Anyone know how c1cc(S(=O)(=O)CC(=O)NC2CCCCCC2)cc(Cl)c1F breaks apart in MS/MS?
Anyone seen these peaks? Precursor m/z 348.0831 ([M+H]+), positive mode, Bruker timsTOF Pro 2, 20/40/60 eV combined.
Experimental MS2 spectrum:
(348.084,4), (251.990,100), (192.953,13), (156.997,6), (128.991,19), (97.102,8)
Collision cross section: 181.3
